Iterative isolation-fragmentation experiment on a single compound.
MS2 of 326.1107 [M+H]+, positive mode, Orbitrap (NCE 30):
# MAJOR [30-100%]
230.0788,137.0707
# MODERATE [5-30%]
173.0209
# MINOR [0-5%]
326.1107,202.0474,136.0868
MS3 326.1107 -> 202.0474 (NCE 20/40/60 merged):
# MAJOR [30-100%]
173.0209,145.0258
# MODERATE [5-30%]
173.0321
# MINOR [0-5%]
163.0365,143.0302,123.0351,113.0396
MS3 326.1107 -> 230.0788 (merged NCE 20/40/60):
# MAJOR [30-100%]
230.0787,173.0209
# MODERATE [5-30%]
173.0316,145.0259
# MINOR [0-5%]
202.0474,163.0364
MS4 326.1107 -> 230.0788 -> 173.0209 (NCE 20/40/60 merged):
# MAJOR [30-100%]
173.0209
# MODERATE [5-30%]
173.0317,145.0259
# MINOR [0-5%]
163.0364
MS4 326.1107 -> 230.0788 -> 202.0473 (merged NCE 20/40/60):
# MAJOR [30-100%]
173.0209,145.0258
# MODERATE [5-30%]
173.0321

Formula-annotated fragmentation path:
C15H15F3N3O2+ -(C6H8N2O)-> C9H7F3NO+
C15H15F3N3O2+ -(C4H4N2O)-> C11H11F3NO+ -(C3H7N)-> C8H4F3O+
C15H15F3N3O2+ -(C4H4N2O)-> C11H11F3NO+ -(C2H4)-> C9H7F3NO+
{"formula": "C15H14F3N3O2", "smiles": "O=C(NCCCn1ncccc1=O)c1ccc(C(F)(F)F)cc1"}
